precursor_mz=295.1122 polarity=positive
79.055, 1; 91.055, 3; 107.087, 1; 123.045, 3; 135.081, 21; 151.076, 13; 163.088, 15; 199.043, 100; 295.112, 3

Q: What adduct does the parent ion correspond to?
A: [M+H]+
Q: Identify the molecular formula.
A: C14H18N2O3S
Q: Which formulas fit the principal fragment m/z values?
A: 199.043 C9H11O3S+, 135.081 C9H11O+
Q: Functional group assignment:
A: benzene ring, pyrazole
Q: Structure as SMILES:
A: CCOc1ccc(S(=O)(=O)n2nc(C)cc2C)cc1C
Q: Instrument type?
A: Bruker timsTOF Pro 2
Q: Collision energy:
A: 20 eV
Q: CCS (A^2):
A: 167.4
